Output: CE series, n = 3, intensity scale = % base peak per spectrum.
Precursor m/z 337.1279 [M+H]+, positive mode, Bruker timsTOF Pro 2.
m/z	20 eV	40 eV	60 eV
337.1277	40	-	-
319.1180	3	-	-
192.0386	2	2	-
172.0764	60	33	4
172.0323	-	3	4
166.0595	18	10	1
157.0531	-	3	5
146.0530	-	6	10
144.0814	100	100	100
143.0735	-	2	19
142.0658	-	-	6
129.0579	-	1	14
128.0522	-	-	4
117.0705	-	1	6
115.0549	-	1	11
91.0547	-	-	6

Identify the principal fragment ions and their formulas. 172.0764 C11H10NO+; 166.0595 C5H7F3N3+. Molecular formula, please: C16H15F3N4O. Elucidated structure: Cc1c(C(F)(F)F)n[nH]c1NC(=O)Cc1c[nH]c2cccc(C)c12.
